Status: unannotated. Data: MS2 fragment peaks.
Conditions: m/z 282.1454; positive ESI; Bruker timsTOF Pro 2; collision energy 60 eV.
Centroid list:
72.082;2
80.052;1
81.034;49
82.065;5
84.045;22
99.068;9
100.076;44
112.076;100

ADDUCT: [M+H]+
FORMULA: C13H19N3O4
SMILES: CC1OCCN(CC(=O)NCc2ccco2)C1C(N)=O
